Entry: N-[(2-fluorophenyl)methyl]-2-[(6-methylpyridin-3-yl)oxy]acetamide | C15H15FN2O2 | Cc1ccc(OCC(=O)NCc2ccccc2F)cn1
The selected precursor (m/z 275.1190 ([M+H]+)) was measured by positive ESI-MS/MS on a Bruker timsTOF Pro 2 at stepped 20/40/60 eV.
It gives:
82.0659 : 4 C5H8N+
83.0299 : 2
94.0297 : 2
109.0460 : 23 C7H6F+
110.0611 : 100
150.0560 : 6 C8H8NO2+
275.1197 : 91 C15H16FN2O2+
